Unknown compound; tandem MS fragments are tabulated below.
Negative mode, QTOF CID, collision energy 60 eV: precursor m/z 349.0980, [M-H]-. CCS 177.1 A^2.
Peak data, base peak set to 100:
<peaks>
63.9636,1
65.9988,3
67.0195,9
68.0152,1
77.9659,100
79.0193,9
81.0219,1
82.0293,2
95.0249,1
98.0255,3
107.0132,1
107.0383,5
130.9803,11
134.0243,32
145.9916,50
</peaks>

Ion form [M-H]-; neutral M computed as 349.0980 + 1.0073 = 350.1053.
Formula: C15H18N4O4S, +1.1 ppm, RDBE 9 (one of 103 candidates at 10 ppm).
Major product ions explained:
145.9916 C4H4NO3S-, loss of C11H13N3O
130.9803 C4H3O3S-, loss of C11H14N4O
79.0193 C5H3O-, loss of C10H14N4O3S
77.9659 NO2S-, loss of C15H17N3O2
67.0195 C4H3O-, loss of C11H14N4O3S
Fragment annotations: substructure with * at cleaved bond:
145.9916 *NS(=O)(=O)c1ccco1
130.9803 *S(=O)(=O)c1ccco1
77.9659 *NS(*)(=O)=O
67.0195 *c1ccco1
All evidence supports C15H18N4O4S with the connectivity Cn1nccc1C1C(NS(=O)(=O)c2ccco2)CC(=O)N1C1CC1.
